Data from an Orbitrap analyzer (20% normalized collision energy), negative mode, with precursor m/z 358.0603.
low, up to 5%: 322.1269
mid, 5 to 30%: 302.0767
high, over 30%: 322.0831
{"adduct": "[M+Cl]-", "candidate_formulas": "C10H18F4NO4P (-0.2 ppm), C17H19ClFNS (-0.6 ppm), C15H15F2N3OS (+1.6 ppm), C12H16F3N3O2S (-2.0 ppm), C16H18ClNO4 (-4.8 ppm); 28 CHNOPSFCl formulas within 5 ppm", "formula": "C15H15F2N3OS", "fragments": "322.0831 C15H14F2N3OS-, 302.0767 C15H13FN3OS-", "neutral_losses": "ClH (hydrogen chloride) to 322.0831", "groups": "urea, benzene ring, pyrrolidine, thiazole", "smiles": "Cc1csc(-c2ccc(NC(=O)N3CCC(F)(F)C3)cc2)n1"}
